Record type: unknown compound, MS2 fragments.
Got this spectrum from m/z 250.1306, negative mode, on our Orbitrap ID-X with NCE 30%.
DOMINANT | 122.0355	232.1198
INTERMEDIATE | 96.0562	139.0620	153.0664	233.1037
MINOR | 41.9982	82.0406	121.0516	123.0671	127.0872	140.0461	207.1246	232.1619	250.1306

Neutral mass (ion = [M-H]-): 250.1306 + 1.0073 = 251.1379 Da.
4 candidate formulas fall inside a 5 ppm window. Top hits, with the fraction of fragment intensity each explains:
C11H25NOS2 +0.5 ppm, 6%
C11H17N5O2 -1.4 ppm, 99%
C6H18ClN9 +2.0 ppm, 7%
C10H21NO6 +3.9 ppm, 0%
m/z 232.1198 -> C11H14N5O- (from C11H17N5O2); no match within C6H18ClN9.
Taking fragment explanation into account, C11H17N5O2 ranks highest (-1.4 ppm; RDBE 6).
Major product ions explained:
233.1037 C11H13N4O2-, loss of ammonia (H3N)
232.1198 C11H14N5O-, loss of water (H2O)
153.0664 C7H9N2O2-, loss of C4H7N3
139.0620 C5H7N4O-, loss of C6H9NO
127.0872 C6H11N2O-, loss of C5H5N3O
122.0355 C5H4N3O-, loss of C6H12N2O
96.0562 C4H6N3-, loss of C7H10N2O2
Structure: Cc1nc(CC(=O)N2CCCCC2C(N)=O)n[nH]1 (C11H17N5O2).
